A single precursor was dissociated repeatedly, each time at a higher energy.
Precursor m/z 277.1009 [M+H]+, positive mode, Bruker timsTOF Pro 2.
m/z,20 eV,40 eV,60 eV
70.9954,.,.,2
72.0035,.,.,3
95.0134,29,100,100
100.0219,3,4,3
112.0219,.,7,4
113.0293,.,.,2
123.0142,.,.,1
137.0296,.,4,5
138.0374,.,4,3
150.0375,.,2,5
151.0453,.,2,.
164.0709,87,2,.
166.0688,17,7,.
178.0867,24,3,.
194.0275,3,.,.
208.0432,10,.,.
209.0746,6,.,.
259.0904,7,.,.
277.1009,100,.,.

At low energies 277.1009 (C14H17N2O2S+) dominates the spectrum; 95.0134 (C5H3O2+) does so at high energies.
1. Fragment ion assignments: 178.0867 C10H12NO2+; 166.0688 C9H12NS+; 164.0709 C9H10NO2+; 95.0134 C5H3O2+
2. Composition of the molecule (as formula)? C14H16N2O2S
3. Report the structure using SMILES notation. Cc1csc(C2CCCCN2C(=O)c2ccco2)n1
